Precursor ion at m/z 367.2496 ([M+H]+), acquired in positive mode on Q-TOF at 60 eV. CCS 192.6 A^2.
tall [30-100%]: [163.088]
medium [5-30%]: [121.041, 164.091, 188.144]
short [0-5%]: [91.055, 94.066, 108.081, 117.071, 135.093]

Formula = C22H30N4O
Groups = amide, primary amine, benzene ring, piperidine, pyrazole
Smiles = CC1CCc2n[nH]c(C(=O)N3CCC(C(CN)c4ccccc4)CC3)c2C1
Name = 2-[1-(5-methyl-4,5,6,7-tetrahydro-2H-indazole-3-carbonyl)piperidin-4-yl]-2-phenylethan-1-amine
